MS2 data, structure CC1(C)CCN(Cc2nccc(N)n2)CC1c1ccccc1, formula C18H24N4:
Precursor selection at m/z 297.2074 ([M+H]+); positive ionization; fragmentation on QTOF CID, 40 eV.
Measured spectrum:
medium: 91.056 [C7H7+]; 109.064 [C5H7N3+]; 117.071 [C9H9+]; 239.131 [C14H15N4+]; 295.192. tall: 137.083 [C6H9N4+]; 202.160 [C14H20N+]; 297.207 [C18H25N4+].
CCS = 175.8
